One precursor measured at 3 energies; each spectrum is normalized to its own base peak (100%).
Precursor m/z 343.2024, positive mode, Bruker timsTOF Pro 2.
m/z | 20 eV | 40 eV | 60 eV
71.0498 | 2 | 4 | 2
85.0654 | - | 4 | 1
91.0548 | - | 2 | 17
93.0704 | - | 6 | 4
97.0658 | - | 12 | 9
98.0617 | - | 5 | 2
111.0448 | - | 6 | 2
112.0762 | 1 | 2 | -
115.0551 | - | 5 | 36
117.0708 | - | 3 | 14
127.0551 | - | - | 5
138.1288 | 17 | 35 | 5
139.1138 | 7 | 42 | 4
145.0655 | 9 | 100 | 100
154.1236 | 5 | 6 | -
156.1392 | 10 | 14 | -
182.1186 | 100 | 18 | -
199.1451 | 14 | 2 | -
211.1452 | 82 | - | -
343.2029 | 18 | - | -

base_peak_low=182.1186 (C10H16NO2+); base_peak_high=145.0655 (C10H9O+)
1. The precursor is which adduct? [M+H]+
2. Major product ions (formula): 211.1452 C11H19N2O2+, 199.1451 C10H19N2O2+, 182.1186 C10H16NO2+, 156.1392 C9H18NO+, 145.0655 C10H9O+, 139.1138 C9H15O+, 138.1288 C9H16N+, 117.0708 C9H9+
3. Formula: C20H26N2O3
4. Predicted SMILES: Cc1oc2ccccc2c1CNC(=O)N1CC(C)(C)C1C1CCCO1
